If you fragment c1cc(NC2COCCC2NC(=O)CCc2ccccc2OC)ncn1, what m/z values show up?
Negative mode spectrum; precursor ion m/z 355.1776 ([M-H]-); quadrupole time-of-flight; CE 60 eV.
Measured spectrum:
peak_mz: 93.0462; rel: 773; assignment: C5H5N2- | peak_mz: 94.0422; rel: 922; assignment: C4H4N3- | peak_mz: 95.0630; rel: 73; assignment: C5H7N2- | peak_mz: 107.0628; rel: 39; assignment: C6H7N2- | peak_mz: 119.0484; rel: 133 | peak_mz: 120.0565; rel: 999; assignment: C6H6N3- | peak_mz: 128.0496; rel: 69; assignment: C9H6N- | peak_mz: 131.0478; rel: 46 | peak_mz: 134.0717; rel: 52; assignment: C7H8N3- | peak_mz: 135.0449; rel: 39; assignment: C8H7O2- | peak_mz: 135.0688; rel: 52; assignment: C6H7N4- | peak_mz: 144.0432; rel: 68 | peak_mz: 146.0599; rel: 65; assignment: C9H8NO- | peak_mz: 146.0727; rel: 501; assignment: C8H8N3- | peak_mz: 147.0679; rel: 44; assignment: C7H7N4- | peak_mz: 193.1097; rel: 473; assignment: C9H13N4O-
